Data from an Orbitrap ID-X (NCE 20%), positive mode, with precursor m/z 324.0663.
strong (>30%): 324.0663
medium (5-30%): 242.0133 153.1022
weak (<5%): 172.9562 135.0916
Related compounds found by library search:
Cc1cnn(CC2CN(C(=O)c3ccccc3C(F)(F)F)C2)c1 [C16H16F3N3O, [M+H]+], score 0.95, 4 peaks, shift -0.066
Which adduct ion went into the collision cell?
[M+H]+
Which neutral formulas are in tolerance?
C15H15Cl2N3O (-0.6 ppm), C12H11FN5O3P (+2.1 ppm), C8H16F2NO8P (+2.7 ppm), C11H10FN7O2S (-3.2 ppm), C11H7F2N7O3 (+3.7 ppm); 40 CHNOPSFCl formulas within 5 ppm
Give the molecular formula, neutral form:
C15H15Cl2N3O
Top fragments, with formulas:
242.0133 C11H10Cl2NO+
SMILES:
Cc1cnn(CC2CN(C(=O)c3cc(Cl)cc(Cl)c3)C2)c1
